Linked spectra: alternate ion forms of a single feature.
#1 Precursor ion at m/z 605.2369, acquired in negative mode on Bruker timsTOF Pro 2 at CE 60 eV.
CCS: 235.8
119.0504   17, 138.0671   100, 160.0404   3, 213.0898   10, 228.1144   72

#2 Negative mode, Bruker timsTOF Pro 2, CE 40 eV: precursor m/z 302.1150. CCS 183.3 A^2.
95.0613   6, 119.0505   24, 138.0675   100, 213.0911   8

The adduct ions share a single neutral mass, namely 303.1221 from 605.2369 as [2M-H]-, 303.1223 from 302.1150 as [M-H]-.
{"formula": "C15H17N3O4", "fragments": "from the [M-H]- precursor, 138.0675 C6H8N3O-, 119.0505 C8H7O-, 95.0613 C5H7N2-", "smiles": "COc1ccc(CNC(=O)c2cc(C)nn2C)cc1C(=O)O"}
